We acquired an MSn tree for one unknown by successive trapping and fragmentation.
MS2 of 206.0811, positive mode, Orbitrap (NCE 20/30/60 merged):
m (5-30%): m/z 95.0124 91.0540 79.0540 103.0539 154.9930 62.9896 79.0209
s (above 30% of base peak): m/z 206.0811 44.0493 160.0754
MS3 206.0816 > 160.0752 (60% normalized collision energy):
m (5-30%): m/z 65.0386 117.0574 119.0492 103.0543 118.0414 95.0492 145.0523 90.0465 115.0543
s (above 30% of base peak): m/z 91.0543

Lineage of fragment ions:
C11H12NO3+ -(CH2O2)-> C10H10NO+
1. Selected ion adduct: [M+H-H2O]+
2. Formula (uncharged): C11H13NO4
3. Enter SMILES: O=C(O)C1CCN(C(=O)c2ccco2)CC1
